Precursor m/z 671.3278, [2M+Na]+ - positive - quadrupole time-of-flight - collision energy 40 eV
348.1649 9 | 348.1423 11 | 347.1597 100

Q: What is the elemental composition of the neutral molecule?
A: C17H20N6O
